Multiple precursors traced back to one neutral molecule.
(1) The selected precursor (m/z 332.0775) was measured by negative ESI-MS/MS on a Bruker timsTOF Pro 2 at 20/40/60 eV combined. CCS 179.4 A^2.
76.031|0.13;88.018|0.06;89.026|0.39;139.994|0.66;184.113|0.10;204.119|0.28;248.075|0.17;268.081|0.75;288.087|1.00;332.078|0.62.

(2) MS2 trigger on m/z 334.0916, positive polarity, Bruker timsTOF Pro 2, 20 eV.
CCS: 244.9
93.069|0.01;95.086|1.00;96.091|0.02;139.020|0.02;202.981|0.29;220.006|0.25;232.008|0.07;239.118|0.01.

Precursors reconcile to 333.0848 from 332.0775 as [M-H]-; 333.0843 from 334.0916 as [M+H]+.
Q: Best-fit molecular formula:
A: C14H17F2NO4S
Q: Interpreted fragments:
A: from the [M-H]- precursor, 288.087 C13H16F2NO2S-, 268.081 C13H15FNO2S-, 248.075 C13H14NO2S-, 139.994 C6H4O2S-, 76.031 C6H4-
Q: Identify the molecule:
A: 3-fluoro-4-{[(3-fluorocyclohexyl)methyl]sulfamoyl}benzoic acid
Q: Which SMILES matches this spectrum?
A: O=C(O)c1ccc(S(=O)(=O)NCC2CCCC(F)C2)c(F)c1
